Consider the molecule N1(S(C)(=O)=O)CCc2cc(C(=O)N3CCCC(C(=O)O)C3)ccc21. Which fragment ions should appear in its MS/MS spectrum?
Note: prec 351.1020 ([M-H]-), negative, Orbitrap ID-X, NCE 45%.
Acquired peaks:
big peaks	173.0717 [C10H9N2O-], 228.1266 [C14H16N2O-]
mid-size peaks	174.0795 [C10H10N2O-], 196.0436 [C9H10NO2S-], 206.0693, 227.1190 [C14H15N2O-], 229.1348 [C14H17N2O-], 307.1118 [C15H19N2O3S-]
